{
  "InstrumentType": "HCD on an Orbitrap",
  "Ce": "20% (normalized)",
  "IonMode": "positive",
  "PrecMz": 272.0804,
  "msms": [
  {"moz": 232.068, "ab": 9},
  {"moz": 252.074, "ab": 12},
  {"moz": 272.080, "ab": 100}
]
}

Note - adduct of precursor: [M+H]+
Neutral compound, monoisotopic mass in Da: 271.0733
Formula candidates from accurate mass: C10H6FN9 (+0.4 ppm), C12H9F4N3 (-0.5 ppm), C9H13N5O3S (-2.9 ppm), C9H19ClNO4P (-3.3 ppm); 14 CHNOPSFCl formulas within 5 ppm
Determine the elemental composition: C12H9F4N3
Connectivity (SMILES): Fc1ccc2ncnc(NC3CC3C(F)(F)F)c2c1
